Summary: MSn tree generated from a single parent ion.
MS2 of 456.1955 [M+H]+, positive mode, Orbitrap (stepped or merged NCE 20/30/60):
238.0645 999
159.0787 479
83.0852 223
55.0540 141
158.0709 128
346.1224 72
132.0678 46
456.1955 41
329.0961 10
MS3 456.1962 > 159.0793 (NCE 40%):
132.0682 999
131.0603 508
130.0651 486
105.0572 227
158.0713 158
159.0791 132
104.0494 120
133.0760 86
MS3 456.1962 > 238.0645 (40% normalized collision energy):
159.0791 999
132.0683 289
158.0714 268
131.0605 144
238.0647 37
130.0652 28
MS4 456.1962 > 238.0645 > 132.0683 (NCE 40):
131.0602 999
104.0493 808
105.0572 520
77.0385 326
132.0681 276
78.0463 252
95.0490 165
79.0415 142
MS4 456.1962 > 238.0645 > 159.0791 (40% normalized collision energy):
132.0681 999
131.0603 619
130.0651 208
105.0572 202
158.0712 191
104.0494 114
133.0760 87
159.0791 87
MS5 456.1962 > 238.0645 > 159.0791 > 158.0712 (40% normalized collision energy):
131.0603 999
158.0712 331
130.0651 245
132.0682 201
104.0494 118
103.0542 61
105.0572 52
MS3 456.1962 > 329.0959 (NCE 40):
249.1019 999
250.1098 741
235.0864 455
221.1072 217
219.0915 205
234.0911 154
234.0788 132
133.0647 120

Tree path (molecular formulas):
C24H30N3O4S+ -(C14H18O2)-> C10H12N3O2S+ -(C2H4NO2S)-> C8H8N2+
C24H30N3O4S+ -(C7H13NO)-> C17H17N2O3S+
{"formula": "C24H29N3O4S", "smiles": "COc1ccc(C2CC(c3cccc(NS(C)(=O)=O)c3)=NN2C(=O)C2CCCCC2)cc1"}
